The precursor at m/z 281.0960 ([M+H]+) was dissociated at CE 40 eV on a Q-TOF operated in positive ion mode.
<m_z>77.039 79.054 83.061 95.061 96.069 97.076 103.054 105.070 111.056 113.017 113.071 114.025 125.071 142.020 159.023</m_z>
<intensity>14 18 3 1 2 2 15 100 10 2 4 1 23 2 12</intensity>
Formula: C13H16N2O3S
Smiles: Cn1c(CO)cnc1S(=O)(=O)CCc1ccccc1
